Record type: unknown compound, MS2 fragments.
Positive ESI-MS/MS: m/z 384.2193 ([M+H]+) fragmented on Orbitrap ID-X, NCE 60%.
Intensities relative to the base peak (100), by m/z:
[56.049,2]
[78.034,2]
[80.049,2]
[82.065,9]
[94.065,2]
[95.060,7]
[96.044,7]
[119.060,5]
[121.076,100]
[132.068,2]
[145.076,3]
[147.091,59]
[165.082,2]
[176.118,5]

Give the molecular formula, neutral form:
C21H26FN5O
Putative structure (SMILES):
c1cc(F)cc2c1N(C(=O)CN1CCN(c3ccccn3)CC1)CCCN2C
